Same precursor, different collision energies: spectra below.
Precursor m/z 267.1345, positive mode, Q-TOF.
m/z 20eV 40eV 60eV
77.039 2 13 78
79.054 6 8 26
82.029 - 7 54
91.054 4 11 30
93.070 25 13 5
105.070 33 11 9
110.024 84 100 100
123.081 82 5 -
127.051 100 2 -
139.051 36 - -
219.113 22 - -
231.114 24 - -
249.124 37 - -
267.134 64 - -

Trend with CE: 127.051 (C5H7N2O2+) dominant early, 110.024 (C5H4NO2+) dominant late.
{"adduct": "[M+H]+", "fragments": "249.124 C13H17N2O3+; 231.114 C13H15N2O2+; 219.113 C12H15N2O2+; 139.051 C6H7N2O2+; 127.051 C5H7N2O2+; 123.081 C8H11O+; 110.024 C5H4NO2+; 105.070 C8H9+", "formula": "C13H18N2O4", "smiles": "n1c(C(=O)NC2CC(O)C23CCOCC3)coc1C", "name": "N-[(1R,3R)-3-hydroxy-7-oxaspiro[3.5]nonan-1-yl]-2-methyl-1,3-oxazole-4-carboxamide"}
